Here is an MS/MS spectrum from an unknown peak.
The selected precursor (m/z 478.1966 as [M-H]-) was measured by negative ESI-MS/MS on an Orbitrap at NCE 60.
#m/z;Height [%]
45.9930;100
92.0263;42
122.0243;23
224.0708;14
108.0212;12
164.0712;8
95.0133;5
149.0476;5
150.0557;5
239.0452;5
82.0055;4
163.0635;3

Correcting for [M-H]-, the parent compound comes out at 478.1966 + 1.0073 = 479.2039 Da.
With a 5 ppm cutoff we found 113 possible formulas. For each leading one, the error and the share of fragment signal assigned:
C19H26FN9O5 -0.5 ppm, 100%
C24H28F3N3O4 +1.4 ppm, 100%
C20H30N7O5P -1.5 ppm, 100%
C26H29N3O6 -3.7 ppm, 100%
Tied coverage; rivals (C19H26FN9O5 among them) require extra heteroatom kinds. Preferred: C26H29N3O6, -3.7 ppm, RDBE 14.
The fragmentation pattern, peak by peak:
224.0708 C14H10NO2-, loss of C12H18N2O4
164.0712 C9H10NO2-, loss of C17H18N2O4
150.0557 C8H8NO2-, loss of C18H20N2O4
149.0476 C8H7NO2-, loss of C18H21N2O4
122.0243 C6H4NO2-, loss of C20H24N2O4
95.0133 C5H3O2-, loss of C21H25N3O4
45.9930 NO2-, loss of C26H28N2O4
Ontology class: Organoheterocyclic compounds > Pyridines and derivatives > Hydropyridines
Taken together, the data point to Nicardipine (C26H29N3O6; COC(=O)C1=C(C)NC(C)=C(C(=O)OCCN(C)Cc2ccccc2)C1c1cccc([N+](=O)[O-])c1).
